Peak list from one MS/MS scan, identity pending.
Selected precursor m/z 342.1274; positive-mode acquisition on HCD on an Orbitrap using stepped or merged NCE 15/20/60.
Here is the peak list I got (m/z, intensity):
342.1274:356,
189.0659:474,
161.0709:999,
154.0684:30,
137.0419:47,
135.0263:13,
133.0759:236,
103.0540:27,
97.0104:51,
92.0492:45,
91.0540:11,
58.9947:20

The [M+H]+ assignment implies a neutral mass of 342.1274 - 1.0073 = 341.1201 Da.
Neutral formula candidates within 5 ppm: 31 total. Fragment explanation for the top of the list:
C18H19N3O2S +1.0 ppm, 100%
C10H15N9O5 +1.5 ppm, 96%
C15H20FN3O3S -2.4 ppm, 100%
C13H20ClN7S +3.5 ppm, 76%
C15H17F2N3O4 +4.1 ppm, 92%
Tie-break: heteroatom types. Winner C18H19N3O2S (+1.0 ppm, RDBE 11); runner-up C15H20FN3O3S needs more element kinds.
Explaining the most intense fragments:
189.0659 C10H9N2O2+, loss of C8H11NS
161.0709 C9H9N2O+, loss of C9H11NOS
154.0684 C8H12NS+, loss of C10H8N2O2
137.0419 C8H9S+, loss of C10H11N3O2
133.0759 C8H9N2+, loss of C10H11NO2S
97.0104 C5H5S+, loss of C13H15N3O2
92.0492 C6H6N+, loss of C12H14N2O2S
Annotated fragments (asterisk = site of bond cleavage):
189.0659 *C(=O)Cn1c(=O)n(C)c2ccccc21
161.0709 *Cn1c(=O)n(C)c2ccccc21
154.0684 *N1CCCC1c1ccsc1
137.0419 *CCCC(*)c1ccsc1
Verdict: Cn1c(=O)n(CC(=O)N2CCCC2c2ccsc2)c2ccccc21 (formula C18H19N3O2S).
